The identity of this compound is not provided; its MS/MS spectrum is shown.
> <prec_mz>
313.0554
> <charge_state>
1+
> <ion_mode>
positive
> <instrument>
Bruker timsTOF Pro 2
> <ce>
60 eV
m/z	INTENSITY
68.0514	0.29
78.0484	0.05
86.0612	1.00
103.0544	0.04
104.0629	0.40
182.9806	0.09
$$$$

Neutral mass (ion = [M+H]+): 313.0554 - 1.0073 = 312.0481 Da.
The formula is C13H17BrN2O2 (+2.5 ppm, RDBE 6).
Reading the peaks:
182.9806 C8H8Br+, loss of C5H10N2O2
104.0629 C8H8+, loss of C5H10BrN2O2
103.0544 C8H7+, loss of C5H11BrN2O2
86.0612 C4H8NO+, loss of C9H10BrNO
78.0484 C6H6+, loss of C7H12BrN2O2
68.0514 C4H6N+, loss of C9H12BrNO2
Parts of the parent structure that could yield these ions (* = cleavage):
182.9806 *CCc1ccc(Br)cc1
104.0629 *CCc1ccc(*)cc1
103.0544 *CCc1ccc(*)cc1
86.0612 *C1CC(O)CN1
Assigned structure O=C(NCCc1ccc(Br)cc1)C1CC(O)CN1; molecular formula C13H17BrN2O2.
